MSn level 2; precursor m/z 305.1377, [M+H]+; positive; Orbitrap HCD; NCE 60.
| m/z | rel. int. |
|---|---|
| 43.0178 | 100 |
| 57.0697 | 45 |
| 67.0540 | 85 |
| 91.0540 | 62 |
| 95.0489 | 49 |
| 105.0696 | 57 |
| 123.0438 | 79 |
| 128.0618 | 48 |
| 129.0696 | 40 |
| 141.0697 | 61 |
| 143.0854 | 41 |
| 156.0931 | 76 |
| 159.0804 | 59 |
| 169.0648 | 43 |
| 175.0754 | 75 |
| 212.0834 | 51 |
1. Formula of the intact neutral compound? C17H20O5
2. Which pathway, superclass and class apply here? Terpenoids / Sesquiterpenoids / Eremophilane sesquiterpenoids
3. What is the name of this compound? 1,10-Epoxydecompositin
4. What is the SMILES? C123OC1CCC(C)C2(C)C(OC(C)=O)c1c(C)coc1C3=O
5. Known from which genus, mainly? Euryops
